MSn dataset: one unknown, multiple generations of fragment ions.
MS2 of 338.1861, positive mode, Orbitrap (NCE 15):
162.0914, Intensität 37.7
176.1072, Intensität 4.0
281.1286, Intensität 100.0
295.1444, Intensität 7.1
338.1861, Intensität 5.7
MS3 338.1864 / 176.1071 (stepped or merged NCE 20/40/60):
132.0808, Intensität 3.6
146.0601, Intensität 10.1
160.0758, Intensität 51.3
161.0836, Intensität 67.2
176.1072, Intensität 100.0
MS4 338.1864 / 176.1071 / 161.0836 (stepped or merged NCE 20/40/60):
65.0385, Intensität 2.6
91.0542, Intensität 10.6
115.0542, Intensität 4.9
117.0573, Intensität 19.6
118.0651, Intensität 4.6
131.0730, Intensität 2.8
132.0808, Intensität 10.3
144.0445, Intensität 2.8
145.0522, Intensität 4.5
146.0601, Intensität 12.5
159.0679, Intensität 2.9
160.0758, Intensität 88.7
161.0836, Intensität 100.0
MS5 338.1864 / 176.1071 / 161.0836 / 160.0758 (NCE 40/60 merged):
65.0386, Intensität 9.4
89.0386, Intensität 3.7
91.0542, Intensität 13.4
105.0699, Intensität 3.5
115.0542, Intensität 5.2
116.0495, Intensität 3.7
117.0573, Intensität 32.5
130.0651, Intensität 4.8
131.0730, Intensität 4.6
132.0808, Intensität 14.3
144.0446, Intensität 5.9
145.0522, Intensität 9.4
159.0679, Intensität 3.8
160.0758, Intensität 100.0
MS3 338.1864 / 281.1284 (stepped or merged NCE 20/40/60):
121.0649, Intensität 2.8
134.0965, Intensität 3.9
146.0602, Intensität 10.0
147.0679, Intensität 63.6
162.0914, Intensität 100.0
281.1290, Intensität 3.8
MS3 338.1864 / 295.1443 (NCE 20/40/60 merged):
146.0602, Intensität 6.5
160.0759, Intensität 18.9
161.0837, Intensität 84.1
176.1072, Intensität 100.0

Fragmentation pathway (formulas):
C20H24N3O2+, minus C9H10N2O gives C11H14NO+, minus CH3 gives C10H11NO+, minus H gives C10H10NO+
C20H24N3O2+, minus C3H7N gives C17H17N2O2+
C20H24N3O2+, minus C2H5N gives C18H19N2O2+
{"adduct": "[M+H]+", "formula": "C20H23N3O2", "name": "Phenserine", "smiles": "c1ccccc1NC(=O)Oc1ccc2c(c1)C1(C)CCN(C)C1N2C"}
